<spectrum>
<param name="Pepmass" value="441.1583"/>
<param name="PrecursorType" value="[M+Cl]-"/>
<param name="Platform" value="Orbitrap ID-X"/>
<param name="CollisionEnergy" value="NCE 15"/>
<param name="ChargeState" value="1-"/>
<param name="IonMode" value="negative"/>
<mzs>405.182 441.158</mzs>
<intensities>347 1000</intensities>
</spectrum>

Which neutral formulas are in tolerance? C16H30N4O6S (+0.7 ppm), C24H26N2O4 (-0.9 ppm), C16H31Cl2F3N4 (+2.7 ppm), C17H31FN4O2S2 (+4.1 ppm); 56 CHNOPSFCl formulas within 5 ppm. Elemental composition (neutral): C24H26N2O4. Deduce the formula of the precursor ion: C24H26ClN2O4-. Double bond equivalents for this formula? 13. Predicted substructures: amide, alcohol, benzene ring. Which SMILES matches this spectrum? NC(=O)c1cccc(Oc2ccc(NC(=O)C34CC5CC(CC(O)(C5)C3)C4)cc2)c1.
